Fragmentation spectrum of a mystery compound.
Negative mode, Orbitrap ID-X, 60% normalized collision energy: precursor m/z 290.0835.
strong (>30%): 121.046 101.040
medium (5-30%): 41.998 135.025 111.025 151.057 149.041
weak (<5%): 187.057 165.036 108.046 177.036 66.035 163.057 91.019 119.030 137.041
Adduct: [M-H]-
Formula: C15H14FNO4
Smiles: Cc1c(C(=O)N2CCCC2C(=O)O)oc2c(F)cccc12
